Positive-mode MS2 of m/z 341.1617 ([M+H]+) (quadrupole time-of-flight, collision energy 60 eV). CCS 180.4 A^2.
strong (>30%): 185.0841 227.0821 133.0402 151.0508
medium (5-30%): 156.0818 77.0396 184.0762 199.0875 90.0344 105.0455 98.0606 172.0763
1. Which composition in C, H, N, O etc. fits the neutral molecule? C18H20N4O3
2. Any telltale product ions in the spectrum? 77.0396 = phenyl
3. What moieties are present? amide; urea; benzene ring; pyridine; pyrrolidine
4. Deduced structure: C1CC(C(N)=O)CN1C(=O)NCc1ccnc(Oc2ccccc2)c1
